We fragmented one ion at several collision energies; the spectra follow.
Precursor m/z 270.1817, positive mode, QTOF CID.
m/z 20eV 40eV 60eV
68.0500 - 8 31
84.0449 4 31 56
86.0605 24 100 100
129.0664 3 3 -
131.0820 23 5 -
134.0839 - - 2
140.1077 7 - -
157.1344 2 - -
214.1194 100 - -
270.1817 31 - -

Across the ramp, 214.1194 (C9H16N3O3+) is the base peak at the low end and 86.0605 (C4H8NO+) at the high end.
adduct: [M+H]+
formula: C13H23N3O3
smiles: CC(C)(C)N1CC(NC(=O)C2CC(O)CN2)CC1=O
